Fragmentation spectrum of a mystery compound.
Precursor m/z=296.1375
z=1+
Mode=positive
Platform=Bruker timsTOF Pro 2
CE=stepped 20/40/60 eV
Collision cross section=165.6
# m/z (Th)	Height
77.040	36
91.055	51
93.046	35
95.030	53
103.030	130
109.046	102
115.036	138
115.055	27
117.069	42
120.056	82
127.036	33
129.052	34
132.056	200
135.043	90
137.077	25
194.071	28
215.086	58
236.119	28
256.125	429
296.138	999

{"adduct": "[M+H]+", "formula": "C15H16F3N3", "smiles": "N#Cc1cccc(N2CCC(C(F)(F)F)C3(CCC3)C2)n1"}
